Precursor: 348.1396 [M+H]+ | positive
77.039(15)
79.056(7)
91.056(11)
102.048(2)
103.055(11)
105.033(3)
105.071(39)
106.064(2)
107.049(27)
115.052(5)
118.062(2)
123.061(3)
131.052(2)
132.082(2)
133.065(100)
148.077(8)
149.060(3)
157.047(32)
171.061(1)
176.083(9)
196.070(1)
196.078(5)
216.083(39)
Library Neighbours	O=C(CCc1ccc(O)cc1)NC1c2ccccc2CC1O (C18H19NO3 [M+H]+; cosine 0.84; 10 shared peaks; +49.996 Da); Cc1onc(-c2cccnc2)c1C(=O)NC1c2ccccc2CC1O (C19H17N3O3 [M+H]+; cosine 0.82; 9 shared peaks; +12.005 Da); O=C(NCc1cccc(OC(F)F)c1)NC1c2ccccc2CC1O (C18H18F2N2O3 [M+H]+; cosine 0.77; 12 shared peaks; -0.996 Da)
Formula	C19H19F2NO3
Rdbe	10
Smiles	O(c1ccc(CCC(=O)NC2c3ccccc3CC2O)cc1)C(F)F
Instrument	Bruker timsTOF Pro 2
Collision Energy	stepped 20/40/60 eV
Ccs	258.8
